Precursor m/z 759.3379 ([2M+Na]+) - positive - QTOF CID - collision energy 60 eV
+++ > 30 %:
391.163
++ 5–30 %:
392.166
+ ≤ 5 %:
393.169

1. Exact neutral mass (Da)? 368.1736
2. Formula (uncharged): C21H24N2O4
3. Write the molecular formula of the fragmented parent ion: C42H48N4NaO8+
